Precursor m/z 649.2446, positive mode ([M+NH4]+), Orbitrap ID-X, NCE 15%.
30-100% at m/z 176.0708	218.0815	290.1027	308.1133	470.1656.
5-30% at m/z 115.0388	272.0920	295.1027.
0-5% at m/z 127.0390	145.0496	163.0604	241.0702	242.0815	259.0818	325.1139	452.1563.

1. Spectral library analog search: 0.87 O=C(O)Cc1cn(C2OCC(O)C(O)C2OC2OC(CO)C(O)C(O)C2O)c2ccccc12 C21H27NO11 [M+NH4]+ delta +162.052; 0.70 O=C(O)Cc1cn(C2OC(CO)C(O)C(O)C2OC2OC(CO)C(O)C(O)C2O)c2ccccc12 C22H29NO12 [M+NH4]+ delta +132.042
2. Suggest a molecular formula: C27H37NO16
3. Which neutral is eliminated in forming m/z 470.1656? C6H13NO5
4. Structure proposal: c1cccc2c1c(CC(=O)O)cn2C1OCC(OC2OC(CO)C(O)C(O)C2O)C(O)C1OC1OC(CO)C(O)C(O)C1O
